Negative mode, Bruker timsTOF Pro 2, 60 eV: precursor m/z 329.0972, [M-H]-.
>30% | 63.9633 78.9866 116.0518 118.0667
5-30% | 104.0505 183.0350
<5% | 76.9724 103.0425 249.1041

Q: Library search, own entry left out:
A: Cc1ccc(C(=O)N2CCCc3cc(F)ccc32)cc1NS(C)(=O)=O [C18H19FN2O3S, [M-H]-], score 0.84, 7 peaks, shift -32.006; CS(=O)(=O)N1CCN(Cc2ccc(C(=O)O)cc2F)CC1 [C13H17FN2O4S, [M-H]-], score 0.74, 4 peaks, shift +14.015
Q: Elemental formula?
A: C17H18N2O3S
Q: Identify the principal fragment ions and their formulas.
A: 116.0518 C8H6N-; 78.9866 CH3O2S-; 63.9633 O2S-
Q: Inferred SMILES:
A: c1cc(C)c(NS(C)(=O)=O)cc1C(=O)N1CCc2ccccc21
Q: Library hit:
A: N-[5-(2,3-dihydro-1H-indole-1-carbonyl)-2-methylphenyl]methanesulfonamide
